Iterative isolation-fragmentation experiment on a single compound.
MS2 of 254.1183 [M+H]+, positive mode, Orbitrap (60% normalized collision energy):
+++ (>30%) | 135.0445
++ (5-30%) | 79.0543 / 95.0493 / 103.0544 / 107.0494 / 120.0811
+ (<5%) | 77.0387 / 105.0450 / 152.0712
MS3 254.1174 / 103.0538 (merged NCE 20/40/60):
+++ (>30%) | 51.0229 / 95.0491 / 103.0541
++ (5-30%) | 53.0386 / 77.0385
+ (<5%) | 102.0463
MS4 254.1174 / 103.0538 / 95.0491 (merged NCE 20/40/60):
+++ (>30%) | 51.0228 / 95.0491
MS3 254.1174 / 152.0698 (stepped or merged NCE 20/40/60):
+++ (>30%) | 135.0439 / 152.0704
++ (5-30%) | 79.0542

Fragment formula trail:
C16H16NO2+, minus C8H9NO2 gives C8H7+
C16H16NO2+, minus C8H6 gives C8H10NO2+
{"formula": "C16H15NO2", "smiles": "Cc1ccc(C2=NC(c3ccccc3)CO2)c(O)c1", "name": "2-[(4S)-4,5-Dihydro-4-phenyl-2-oxazolyl]-5-methylphenol"}
